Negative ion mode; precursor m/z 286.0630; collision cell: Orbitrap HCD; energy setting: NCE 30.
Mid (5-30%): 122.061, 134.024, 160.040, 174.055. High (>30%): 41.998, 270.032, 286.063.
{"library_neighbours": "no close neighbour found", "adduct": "[M-H]-", "neutral_mass": "287.0713", "formula": "C16H14ClNO2", "fragments": "270.032 C15H9ClNO2-; 122.061 C7H8NO-; 41.998 CNO-", "rdbe": "10", "class": "Cinnamic acids and derivatives / Cinnamic acid amides", "smiles": "COc1cccc(NC(=O)C=Cc2ccc(Cl)cc2)c1"}
